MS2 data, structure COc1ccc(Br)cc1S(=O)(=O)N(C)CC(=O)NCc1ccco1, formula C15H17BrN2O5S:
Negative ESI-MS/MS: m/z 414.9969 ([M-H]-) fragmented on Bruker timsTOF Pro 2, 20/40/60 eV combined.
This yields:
strong (>30%): 78.9187 234.9073
medium (5-30%): 170.9453 199.9707 211.9346 238.9803 248.9234 271.0075 319.0113
